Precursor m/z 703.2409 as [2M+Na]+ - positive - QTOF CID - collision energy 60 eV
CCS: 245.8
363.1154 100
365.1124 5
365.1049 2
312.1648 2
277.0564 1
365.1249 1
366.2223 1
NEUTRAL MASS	340.1257
FORMULA	C16H21FN2O3S
RDBE	7
